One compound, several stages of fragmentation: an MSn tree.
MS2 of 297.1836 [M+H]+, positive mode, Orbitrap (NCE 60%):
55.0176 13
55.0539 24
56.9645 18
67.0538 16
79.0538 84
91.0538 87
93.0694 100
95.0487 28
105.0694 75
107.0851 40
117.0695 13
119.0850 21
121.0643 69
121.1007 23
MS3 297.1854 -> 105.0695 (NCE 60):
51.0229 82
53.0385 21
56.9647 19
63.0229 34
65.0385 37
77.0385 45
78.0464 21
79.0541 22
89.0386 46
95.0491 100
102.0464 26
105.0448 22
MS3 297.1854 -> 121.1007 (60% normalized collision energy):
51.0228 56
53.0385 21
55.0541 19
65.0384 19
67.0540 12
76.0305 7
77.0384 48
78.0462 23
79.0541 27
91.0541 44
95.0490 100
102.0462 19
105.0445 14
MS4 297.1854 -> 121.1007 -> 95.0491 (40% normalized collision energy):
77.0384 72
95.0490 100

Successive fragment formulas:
C20H25O2+ -(C12H16O2)-> C8H9+
C20H25O2+ -(C11H12O2)-> C9H13+
FORMULA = C20H24O2
SMILES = C=C1CC2C(CCC3(C)C(=O)CCC23)C2(C)C=CC(=O)C=C12
NAME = Exemestane
